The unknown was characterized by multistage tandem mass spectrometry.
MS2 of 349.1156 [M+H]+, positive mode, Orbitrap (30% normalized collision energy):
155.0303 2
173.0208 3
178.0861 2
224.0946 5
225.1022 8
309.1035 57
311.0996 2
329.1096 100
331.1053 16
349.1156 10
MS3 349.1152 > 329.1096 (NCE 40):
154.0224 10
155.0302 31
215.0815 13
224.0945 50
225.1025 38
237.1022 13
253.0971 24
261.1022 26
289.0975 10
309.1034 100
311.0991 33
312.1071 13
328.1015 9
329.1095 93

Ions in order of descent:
C18H16F3N2O2+ -(FH)-> C18H15F2N2O2+
1. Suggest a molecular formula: C18H15F3N2O2
2. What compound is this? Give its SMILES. O=C(Nc1cccc(N2CCCC2=O)c1)c1ccc(C(F)(F)F)cc1
